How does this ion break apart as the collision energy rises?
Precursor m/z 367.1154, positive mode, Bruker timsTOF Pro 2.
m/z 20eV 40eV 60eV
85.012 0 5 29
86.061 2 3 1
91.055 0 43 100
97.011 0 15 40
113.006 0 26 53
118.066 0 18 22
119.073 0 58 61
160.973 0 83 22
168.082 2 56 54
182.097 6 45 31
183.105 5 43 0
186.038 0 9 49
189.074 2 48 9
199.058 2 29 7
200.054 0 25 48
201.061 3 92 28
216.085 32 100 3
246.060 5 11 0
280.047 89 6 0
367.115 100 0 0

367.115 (C17H23N2O3S2+) rules the low-energy spectrum, and 91.055 (C7H7+) rules the high-energy one.
Q: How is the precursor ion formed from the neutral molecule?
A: [M+H]+
Q: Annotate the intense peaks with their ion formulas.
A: 280.047 C13H14NO2S2+, 160.973 C5H5O2S2+, 119.073 C8H9N+, 118.066 C8H8N+, 97.011 C5H5S+, 91.055 C7H7+, 85.012 C4H5S+
Q: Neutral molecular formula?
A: C17H22N2O3S2
Q: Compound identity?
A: 5-methyl-N-{2-methyl-5-[(morpholin-4-yl)methyl]phenyl}thiophene-2-sulfonamide
Q: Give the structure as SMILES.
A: Cc1ccc(S(=O)(=O)Nc2cc(CN3CCOCC3)ccc2C)s1
